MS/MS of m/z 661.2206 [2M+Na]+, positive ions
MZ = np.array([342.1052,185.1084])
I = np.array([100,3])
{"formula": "C16H18FN3OS", "precursor_ion": "C32H36F2N6NaO2S2+", "smiles": "CNC1CCCN(C(=O)c2csc(-c3ccccc3F)n2)C1", "name": "1-[2-(2-fluorophenyl)-1,3-thiazole-4-carbonyl]-N-methylpiperidin-3-amine", "instrument": "Bruker timsTOF Pro 2", "collision_energy": "60 eV", "ccs": "243.2"}
